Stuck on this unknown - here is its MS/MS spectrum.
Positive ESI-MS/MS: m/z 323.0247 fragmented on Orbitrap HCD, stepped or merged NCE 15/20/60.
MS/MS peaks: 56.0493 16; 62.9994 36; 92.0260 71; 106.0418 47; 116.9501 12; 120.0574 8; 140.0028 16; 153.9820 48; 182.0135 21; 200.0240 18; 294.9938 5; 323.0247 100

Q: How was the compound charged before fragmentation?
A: [M+H]+
Q: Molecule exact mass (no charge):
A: 322.0171
Q: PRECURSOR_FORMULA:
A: C9H19Cl3N2O2P+
Q: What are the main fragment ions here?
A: 153.9820 C3H6ClNO2P+, 140.0028 C4H8Cl2N+, 106.0418 C4H9ClN+, 92.0260 C2H7NOP+, 62.9994 CH4OP+
Q: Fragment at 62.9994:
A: CH4OP+
Q: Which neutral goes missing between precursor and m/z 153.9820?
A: C6H13Cl2N
Q: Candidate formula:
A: C9H18Cl3N2O2P
Q: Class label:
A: Isofamides
Q: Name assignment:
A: Trofosfamide
Q: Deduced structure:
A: C1CCOP(=O)(N(CCCl)CCCl)N1CCCl
